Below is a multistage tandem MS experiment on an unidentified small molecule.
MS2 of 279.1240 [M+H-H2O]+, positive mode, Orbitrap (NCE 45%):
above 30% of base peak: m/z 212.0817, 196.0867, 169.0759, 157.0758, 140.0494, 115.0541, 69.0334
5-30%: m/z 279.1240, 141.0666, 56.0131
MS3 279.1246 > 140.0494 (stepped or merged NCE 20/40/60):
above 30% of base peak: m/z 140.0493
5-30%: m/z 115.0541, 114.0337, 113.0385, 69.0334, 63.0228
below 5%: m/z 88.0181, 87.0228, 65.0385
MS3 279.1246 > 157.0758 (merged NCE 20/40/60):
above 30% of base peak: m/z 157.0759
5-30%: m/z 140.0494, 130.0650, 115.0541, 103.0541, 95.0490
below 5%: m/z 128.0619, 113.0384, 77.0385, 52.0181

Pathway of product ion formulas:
C16H15N4O+ -(C6H9N3O)-> C10H6N+
C16H15N4O+ -(C6H6N2O)-> C10H9N2+
Q: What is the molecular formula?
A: C16H16N4O2
Q: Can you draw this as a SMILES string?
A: OC(c1ccccc1)c1cnn(Cc2noc(C3CC3)n2)c1
